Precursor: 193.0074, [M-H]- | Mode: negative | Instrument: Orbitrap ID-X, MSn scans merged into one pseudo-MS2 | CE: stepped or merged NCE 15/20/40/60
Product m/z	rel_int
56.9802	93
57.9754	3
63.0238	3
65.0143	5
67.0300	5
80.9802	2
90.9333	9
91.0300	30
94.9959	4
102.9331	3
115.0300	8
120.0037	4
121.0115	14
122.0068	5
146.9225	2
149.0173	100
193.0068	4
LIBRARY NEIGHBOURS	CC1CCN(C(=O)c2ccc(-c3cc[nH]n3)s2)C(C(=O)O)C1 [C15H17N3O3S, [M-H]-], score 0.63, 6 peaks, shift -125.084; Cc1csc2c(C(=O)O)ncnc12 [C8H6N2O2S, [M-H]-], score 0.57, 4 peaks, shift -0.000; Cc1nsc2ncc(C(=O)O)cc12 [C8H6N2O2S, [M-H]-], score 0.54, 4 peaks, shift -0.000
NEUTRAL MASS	194.0150
CANDIDATE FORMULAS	C7H8ClFO3 (+0.4 ppm), C6H8FO4P (+1.3 ppm), C8H6N2O2S (-1.7 ppm), C8H3F5 (-4.2 ppm); 5 CHNOPSFCl formulas within 5 ppm
FORMULA	C8H6N2O2S
PRECURSOR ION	C8H5N2O2S-
SMILES	O=C(O)c1ccc(-c2ccn[nH]2)s1
